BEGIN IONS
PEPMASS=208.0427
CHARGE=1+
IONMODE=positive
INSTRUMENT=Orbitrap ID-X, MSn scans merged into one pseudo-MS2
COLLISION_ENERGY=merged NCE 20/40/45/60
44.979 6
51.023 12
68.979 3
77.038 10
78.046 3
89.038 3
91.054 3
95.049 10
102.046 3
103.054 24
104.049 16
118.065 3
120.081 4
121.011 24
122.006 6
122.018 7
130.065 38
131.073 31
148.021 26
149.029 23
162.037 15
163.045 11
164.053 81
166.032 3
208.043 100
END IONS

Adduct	[M+H]+
Formula	C10H9NO2S
Fragments	164.053 C9H10NS+; 149.029 C8H7NS+; 148.021 C8H6NS+
Groups	carboxylic acid; pyridine; thiophene
Smiles	Cc1ccnc2sc(C(=O)O)c(C)c12
